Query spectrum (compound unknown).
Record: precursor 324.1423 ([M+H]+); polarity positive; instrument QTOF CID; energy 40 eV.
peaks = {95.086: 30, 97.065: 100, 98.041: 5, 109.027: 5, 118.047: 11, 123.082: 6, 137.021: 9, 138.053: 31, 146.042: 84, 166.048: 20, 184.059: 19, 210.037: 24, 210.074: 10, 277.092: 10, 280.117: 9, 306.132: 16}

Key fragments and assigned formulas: 210.037 C7H7F3NO3+, 166.048 C6H7F3NO+, 138.053 C5H7F3N+, 97.065 C6H9O+, 95.086 C7H11+
The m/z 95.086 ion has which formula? C7H11+
Which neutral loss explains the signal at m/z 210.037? C7H14O
Deduce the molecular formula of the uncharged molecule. C14H20F3NO4
How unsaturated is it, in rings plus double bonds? 4
What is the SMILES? CC1OC(C)C(C(=O)N2CCC(C(=O)O)(C(F)(F)F)C2)C1C
